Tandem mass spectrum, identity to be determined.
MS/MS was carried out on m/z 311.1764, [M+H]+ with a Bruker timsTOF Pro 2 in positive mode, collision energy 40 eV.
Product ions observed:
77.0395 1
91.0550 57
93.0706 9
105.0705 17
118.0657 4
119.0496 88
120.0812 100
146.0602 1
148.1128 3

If [M+H]+ is correct, the neutral compound is 311.1764 - 1.0073 = 310.1691 Da.
Q: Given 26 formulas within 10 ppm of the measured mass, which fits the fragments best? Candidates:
C16H23FN2O3 -0.5 ppm, 99%
C12H22N8S +1.0 ppm, 68%
C19H22N2O2 +3.2 ppm, 99%
C16H26N2O2S -7.7 ppm, 99%
C12H19FN8O +8.2 ppm, 99%
Result: C19H22N2O2 (+3.2 ppm, RDBE 10). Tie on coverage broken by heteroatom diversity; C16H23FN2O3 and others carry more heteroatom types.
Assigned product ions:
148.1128 C10H14N+, loss of C9H9NO2
120.0812 C8H10N+, loss of C11H13NO2
119.0496 C8H7O+, loss of C11H16N2O
118.0657 C8H8N+, loss of C11H15NO2
105.0705 C8H9+, loss of C11H14N2O2
93.0706 C7H9+, loss of C12H14N2O2
91.0550 C7H7+, loss of C12H16N2O2; benzyl/tropylium
Substructure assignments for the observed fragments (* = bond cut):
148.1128 *Cc1ccccc1CN(C)C
119.0496 *C1COc2ccccc21
105.0705 *Cc1ccccc1C*
Compound: CN(C)Cc1ccccc1CNC(=O)C1COc2ccccc21; Formula: C19H22N2O2
